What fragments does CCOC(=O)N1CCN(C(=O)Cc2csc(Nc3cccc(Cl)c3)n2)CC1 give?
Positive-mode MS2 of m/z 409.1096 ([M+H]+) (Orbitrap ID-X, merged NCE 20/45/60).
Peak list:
70.065	5
70.995	2
71.060	5
85.076	4
87.091	13
88.039	3
98.990	4
113.071	32
114.000	3
159.113	22
188.040	29
223.009	91
251.004	39
409.109	100
